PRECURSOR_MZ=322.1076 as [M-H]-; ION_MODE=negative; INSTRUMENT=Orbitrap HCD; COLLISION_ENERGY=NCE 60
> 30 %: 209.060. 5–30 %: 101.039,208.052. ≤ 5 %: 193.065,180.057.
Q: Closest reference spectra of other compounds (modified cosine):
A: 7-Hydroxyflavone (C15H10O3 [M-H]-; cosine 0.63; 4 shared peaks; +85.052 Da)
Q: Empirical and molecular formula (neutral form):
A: C19H17NO4
Q: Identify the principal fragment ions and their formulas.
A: 209.060 C14H9O2-; 208.052 C14H8O2-; 193.065 C14H9O-
Q: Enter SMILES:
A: O=C(c1c(-c2ccccc2)oc2ccc(O)cc12)N1CCOCC1
